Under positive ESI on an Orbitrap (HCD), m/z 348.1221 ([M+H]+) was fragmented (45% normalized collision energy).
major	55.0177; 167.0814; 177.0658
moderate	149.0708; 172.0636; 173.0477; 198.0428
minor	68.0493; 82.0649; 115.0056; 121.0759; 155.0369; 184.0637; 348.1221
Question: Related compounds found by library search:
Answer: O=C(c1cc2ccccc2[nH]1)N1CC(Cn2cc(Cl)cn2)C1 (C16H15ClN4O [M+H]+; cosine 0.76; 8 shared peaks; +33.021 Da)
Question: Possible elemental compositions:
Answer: C16H18ClN5O2 (-0.2 ppm), C15H26NO2PS2 (+1.6 ppm), C14H14FN7O3 (+1.8 ppm), C19H19F2NOS (-2.1 ppm), C13H24ClF2NO3S (+4.2 ppm); 38 CHNOPSFCl formulas within 5 ppm
Question: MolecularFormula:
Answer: C16H18ClN5O2
Question: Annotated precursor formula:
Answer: C16H19ClN5O2+
Question: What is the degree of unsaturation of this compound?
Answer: 10
Question: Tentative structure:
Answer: O=C(Cn1cnc(C2CC2)cc1=O)N1CC(Cn2cc(Cl)cn2)C1
